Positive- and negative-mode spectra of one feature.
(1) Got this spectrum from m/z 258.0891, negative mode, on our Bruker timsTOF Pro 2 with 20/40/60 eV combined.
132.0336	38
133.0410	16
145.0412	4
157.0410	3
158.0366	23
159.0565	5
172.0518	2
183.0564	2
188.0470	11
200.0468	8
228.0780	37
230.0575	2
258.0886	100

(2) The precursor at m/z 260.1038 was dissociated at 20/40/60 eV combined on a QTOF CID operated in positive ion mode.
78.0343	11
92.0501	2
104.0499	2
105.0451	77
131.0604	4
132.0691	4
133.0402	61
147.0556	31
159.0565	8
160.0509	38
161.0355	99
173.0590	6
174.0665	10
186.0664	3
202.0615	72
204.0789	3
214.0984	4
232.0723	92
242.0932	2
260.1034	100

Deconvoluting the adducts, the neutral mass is 259.0964 from 258.0891 as [M-H]-, 259.0965 from 260.1038 as [M+H]+.
FORMULA: C13H13N3O3
FRAGMENTS: from the [M+H]+ precursor, 232.0723 C11H10N3O3+, 202.0615 C10H8N3O2+, 161.0355 C8H5N2O2+, 133.0402 C7H5N2O+, 105.0451 C6H5N2+
NAME: 5-{6-oxa-1-azaspiro[3.3]heptane-1-carbonyl}-2,3-dihydro-1H-1,3-benzodiazol-2-one
SMILES: O=C(c1ccc2[nH]c(=O)[nH]c2c1)N1CCC12COC2
